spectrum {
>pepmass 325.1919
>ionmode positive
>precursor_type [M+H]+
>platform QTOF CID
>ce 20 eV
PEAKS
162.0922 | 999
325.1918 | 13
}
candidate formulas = C15H27F3N2S (-0.2 ppm), C12H26ClFN6O (+1.7 ppm), C20H24N2O2 (+2.6 ppm), C17H28ClF3 (+4.5 ppm), C15H22F2N6 (-8.6 ppm); 28 CHNOPSFCl formulas within 10 ppm
formula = C20H24N2O2
precursor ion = C20H25N2O2+
rdbe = 10
smiles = c1(C)c(C(=O)NC2(c3cccc(OC)c3)CC2)cc(C)n1C1CC1
